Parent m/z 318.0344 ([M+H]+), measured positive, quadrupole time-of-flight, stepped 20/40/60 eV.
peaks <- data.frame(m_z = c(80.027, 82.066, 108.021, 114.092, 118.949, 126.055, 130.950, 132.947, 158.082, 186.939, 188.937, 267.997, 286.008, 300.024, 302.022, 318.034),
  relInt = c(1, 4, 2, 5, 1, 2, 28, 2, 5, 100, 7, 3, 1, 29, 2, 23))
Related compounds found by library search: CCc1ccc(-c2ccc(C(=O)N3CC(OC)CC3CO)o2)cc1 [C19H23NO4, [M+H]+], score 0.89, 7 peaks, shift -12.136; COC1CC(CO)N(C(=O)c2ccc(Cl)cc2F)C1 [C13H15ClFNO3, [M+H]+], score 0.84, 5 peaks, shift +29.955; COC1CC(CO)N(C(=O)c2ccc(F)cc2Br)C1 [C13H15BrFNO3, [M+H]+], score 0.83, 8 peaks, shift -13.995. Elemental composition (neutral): C12H16BrNO4. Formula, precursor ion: C12H17BrNO4+. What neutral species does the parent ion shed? H2O (water) to 300.024. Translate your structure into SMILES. COC1CC(CO)N(C(=O)c2oc(Br)cc2C)C1.
